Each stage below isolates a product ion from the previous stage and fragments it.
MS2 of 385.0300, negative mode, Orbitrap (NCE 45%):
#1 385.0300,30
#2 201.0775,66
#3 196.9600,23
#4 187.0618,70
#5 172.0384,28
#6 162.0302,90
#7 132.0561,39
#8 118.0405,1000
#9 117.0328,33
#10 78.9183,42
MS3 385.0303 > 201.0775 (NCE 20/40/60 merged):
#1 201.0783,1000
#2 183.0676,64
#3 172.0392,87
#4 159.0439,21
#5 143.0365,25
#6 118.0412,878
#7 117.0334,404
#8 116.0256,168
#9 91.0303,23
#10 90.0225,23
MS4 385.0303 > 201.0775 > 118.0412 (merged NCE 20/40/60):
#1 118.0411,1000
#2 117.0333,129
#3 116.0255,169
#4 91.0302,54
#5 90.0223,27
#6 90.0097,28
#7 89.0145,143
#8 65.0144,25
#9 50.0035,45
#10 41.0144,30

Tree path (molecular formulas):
C17H14BrN4O2- -(C7H5BrO)-> C10H9N4O- -(C4H5NO)-> C6H4N3-
{"adduct": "[M-H]-", "formula": "C17H15BrN4O2", "smiles": "O=C(c1ccc2[nH]cnc2n1)N1CCOC(c2ccc(Br)cc2)C1"}
